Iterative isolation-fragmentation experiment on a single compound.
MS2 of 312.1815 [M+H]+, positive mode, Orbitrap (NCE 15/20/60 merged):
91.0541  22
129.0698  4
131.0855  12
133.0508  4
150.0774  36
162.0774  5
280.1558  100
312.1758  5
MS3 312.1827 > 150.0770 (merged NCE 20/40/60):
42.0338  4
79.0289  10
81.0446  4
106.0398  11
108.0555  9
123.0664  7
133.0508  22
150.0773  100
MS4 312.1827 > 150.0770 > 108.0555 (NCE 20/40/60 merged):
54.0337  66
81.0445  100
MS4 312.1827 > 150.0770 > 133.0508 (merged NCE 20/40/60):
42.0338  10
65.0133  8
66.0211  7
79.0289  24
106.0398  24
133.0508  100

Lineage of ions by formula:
C17H22N5O+ -(C11H14O)-> C6H8N5+ -(CH2N2)-> C5H6N3+
C17H22N5O+ -(C11H14O)-> C6H8N5+ -(H3N)-> C6H5N4+
Formula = C17H21N5O
Smiles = CCC(CNc1ncnc2c1ncn2C)(OC)c1ccccc1
